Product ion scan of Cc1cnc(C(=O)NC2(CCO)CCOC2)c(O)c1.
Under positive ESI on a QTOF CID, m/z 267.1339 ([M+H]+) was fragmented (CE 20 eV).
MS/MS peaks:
strong (>30%): 97.065 [C6H9O+] 136.039 [C7H6NO2+] 153.066 [C7H9N2O2+] 267.134 [C13H19N2O4+]
medium (5-30%): 69.070 [C5H9+] 79.054 [C6H7+] 115.076 [C6H11O2+] 135.056 [C7H7N2O+] 249.124 [C13H17N2O3+]
weak (<5%): 114.091 [C6H12NO+]
